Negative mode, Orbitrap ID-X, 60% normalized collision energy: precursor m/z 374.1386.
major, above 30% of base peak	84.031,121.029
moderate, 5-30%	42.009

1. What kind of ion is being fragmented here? [M+Cl]-
2. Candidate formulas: C10H22F5N5O2 (-0.5 ppm), C18H21N5O2 (-1.0 ppm), C10H23ClFN9O (-1.8 ppm), C15H30FNO2S2 (-3.0 ppm), C12H27Cl2N7 (-3.8 ppm); 17 CHNOPSFCl formulas within 5 ppm
3. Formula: C18H21N5O2
4. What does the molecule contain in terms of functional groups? benzene ring
5. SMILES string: c1cc(CNc2nn[nH]n2)c(OCc2ccc(C)cc2)c(OCC)c1
6. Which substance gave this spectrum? N-{3-ethoxy-2-[(4-methylbenzyl)oxy]benzyl}-2H-tetrazol-5-amine
